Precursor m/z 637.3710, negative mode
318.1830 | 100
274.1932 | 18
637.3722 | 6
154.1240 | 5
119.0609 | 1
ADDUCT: [2M-H]-
FORMULA: C17H25N3O3
FRAGMENTS: 318.1830 C17H24N3O3-; 274.1932 C16H24N3O-; 154.1240 C9H16NO-
GROUPS: carboxylic acid, amide, pyrazole
SMILES: n1c(C(=O)O)cc2n1CCCC2NC(=O)C(C)(C)C1CCCC1
INSTRUMENT: Bruker timsTOF Pro 2
COLLISION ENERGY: 20/40/60 eV combined
CCS: 249.8
